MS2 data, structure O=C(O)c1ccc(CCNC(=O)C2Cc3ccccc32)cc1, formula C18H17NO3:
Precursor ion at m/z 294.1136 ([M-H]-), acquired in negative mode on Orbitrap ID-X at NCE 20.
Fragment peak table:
peakList <- data.frame(x = c(41.9981, 103.0548, 135.0446, 146.0605, 147.0445, 250.1231, 294.1130),
  rel_int = c(8, 4, 6, 31, 3, 9, 100),
  ann = c("CNO-", "C8H7-", "C8H7O2-", "C9H8NO-", "C9H7O2-", "C17H16NO-", "C18H16NO3-"))
